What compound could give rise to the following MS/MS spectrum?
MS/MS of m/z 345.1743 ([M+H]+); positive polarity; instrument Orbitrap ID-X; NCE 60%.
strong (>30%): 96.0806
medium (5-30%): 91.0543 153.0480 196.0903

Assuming [M+H]+, subtracting the adduct gives 345.1743 - 1.0073 = 344.1670 Da for the neutral.
The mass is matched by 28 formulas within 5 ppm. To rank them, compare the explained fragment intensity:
C18H24N4OS -0.2 ppm, 100%
C17H26ClFN2O2 +1.0 ppm, 100%
C16H26FN2O3P +1.5 ppm, 100%
C15H25FN4O2S -3.5 ppm, 100%
C11H21FN10S +4.3 ppm, 100%
Tie-break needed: C18H24N4OS = C11H21FN10S on fragment coverage. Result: C18H24N4OS (-0.2 ppm, RDBE 9).
Which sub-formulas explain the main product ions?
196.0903 C9H14N3S+, loss of C9H11NO
153.0480 C7H9N2S+, loss of C11H16N2O
96.0806 C6H10N+, loss of C12H15N3OS
91.0543 C7H7+, loss of C11H18N4OS
Output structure N(C(=O)CN1CCC(c2nnc(C)s2)CC1)c1ccc(C)c(C)c1, formula C18H24N4OS.
